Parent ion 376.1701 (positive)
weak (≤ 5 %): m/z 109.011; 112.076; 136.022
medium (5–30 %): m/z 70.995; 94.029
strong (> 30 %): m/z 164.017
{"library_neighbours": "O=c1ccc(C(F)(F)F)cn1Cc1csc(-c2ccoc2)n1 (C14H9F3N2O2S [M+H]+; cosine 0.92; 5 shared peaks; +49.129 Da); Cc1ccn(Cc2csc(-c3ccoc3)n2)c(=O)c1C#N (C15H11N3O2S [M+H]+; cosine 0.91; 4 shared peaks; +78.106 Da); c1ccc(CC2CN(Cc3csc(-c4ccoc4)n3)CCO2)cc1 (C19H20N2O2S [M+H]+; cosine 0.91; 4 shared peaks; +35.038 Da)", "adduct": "[M+H]+", "neutral_mass": "375.1617", "formula": "C19H25N3O3S", "smiles": "O=C(CN(Cc1csc(-c2ccoc2)n1)CC1CCCO1)N1CCCC1", "instrument": "Bruker timsTOF Pro 2", "collision_energy": "60 eV", "ccs": "187.0"}
